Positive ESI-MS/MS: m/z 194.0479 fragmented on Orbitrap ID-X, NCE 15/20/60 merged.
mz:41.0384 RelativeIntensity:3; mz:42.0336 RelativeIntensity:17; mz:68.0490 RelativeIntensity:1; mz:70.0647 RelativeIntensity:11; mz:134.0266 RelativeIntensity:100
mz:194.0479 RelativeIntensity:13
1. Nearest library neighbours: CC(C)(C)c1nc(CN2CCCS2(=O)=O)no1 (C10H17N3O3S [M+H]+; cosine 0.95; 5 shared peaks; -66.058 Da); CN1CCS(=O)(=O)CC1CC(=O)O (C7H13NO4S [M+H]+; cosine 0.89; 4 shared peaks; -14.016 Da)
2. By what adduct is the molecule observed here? [M+H]+
3. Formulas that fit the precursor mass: C9H8ClN3 (-0.3 ppm), C6H11NO4S (-1.3 ppm), C7H4FN5O (+3.3 ppm)
4. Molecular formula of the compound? C6H11NO4S
5. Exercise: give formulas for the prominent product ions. 134.0266 C4H8NO2S+, 70.0647 C4H8N+, 42.0336 C2H4N+
6. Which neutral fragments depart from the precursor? C2H4O2 (acetic acid) to 134.0266
7. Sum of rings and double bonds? 2
8. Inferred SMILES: O=C(O)CCN1CCCS1(=O)=O
